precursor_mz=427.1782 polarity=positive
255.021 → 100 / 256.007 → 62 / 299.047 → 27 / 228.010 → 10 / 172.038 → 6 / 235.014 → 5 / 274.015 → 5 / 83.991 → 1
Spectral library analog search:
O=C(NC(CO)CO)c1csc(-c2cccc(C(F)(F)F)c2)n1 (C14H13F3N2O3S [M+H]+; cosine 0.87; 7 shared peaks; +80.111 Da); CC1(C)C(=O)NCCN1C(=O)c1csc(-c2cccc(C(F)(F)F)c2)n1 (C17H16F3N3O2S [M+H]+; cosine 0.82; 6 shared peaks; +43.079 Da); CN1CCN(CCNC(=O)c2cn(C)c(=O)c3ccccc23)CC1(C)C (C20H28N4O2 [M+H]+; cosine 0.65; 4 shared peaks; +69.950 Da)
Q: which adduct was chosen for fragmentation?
[M+H]+
Which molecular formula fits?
C20H25F3N4OS
What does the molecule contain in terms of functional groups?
amide, tertiary amine, benzene ring, piperazine, thiazole, trifluoromethyl
Connectivity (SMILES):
CN1CCN(CCNC(=O)c2csc(-c3cccc(C(F)(F)F)c3)n2)CC1(C)C
Instrument:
Bruker timsTOF Pro 2
Collision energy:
60 eV
Collision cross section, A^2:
206.7
